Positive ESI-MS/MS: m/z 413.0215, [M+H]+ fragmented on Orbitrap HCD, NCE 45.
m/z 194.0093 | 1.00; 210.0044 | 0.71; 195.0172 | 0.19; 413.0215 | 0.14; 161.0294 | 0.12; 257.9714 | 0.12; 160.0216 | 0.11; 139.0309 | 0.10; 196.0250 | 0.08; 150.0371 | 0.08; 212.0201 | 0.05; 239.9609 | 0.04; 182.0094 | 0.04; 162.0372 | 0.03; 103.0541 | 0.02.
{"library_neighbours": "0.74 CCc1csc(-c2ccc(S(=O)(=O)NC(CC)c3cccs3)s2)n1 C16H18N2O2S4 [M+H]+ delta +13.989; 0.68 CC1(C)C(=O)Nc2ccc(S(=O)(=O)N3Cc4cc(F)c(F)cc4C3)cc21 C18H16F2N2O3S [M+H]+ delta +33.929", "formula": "C17H17ClN2O2S3", "fragments": "257.9714 C9H8NO2S3+, 239.9609 C9H6NOS3+, 196.0250 C9H10NS2+, 195.0172 C9H9NS2+, 194.0093 C9H8NS2+, 182.0094 C8H8NS2+, 139.0309 C8H8Cl+", "groups": "sulfonamide, benzene ring, thiophene, thiazole, aryl chloride", "smiles": "Cc1csc(-c2cc(S(=O)(=O)NCCc3ccc(Cl)cc3)c(C)s2)n1"}
